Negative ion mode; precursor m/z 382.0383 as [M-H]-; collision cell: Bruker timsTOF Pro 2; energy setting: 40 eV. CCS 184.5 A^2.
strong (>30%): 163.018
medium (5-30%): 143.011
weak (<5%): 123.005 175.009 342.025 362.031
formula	C17H10ClF4N3O
rdbe	12
smiles	O=C(Nc1ccn(-c2ccccc2Cl)n1)c1ccc(F)cc1C(F)(F)F
